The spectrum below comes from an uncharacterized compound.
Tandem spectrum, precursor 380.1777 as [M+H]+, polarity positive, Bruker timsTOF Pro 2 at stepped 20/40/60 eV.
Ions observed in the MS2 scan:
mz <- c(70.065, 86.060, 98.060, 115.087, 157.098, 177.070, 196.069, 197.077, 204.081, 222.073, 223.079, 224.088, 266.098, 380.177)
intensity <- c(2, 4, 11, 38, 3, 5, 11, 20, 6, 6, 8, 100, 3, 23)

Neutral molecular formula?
C22H22FN3O2
What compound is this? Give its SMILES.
NC(=O)C1CCN(C(=O)CCc2c(-c3ccc(F)cc3)[nH]c3ccccc23)C1
